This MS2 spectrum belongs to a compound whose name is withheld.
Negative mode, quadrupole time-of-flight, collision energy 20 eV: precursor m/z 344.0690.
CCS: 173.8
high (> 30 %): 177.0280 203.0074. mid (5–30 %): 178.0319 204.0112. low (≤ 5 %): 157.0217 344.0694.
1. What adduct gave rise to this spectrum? [M-H]-
2. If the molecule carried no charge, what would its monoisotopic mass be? 345.0759
3. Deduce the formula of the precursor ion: C14H13F3N3O2S-
4. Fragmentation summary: 203.0074 C7H2F3N2O2-; 177.0280 C6H4F3N2O-
5. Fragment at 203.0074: C7H2F3N2O2-
6. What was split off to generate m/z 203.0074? C7H11NS
7. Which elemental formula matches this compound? C14H14F3N3O2S
8. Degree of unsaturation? 8
9. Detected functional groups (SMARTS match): urea, pyridine, thiophene, trifluoromethyl
10. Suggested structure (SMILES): c1c(C(F)(F)F)c[nH]c(=O)c1NC(=O)NC(C)Cc1ccsc1
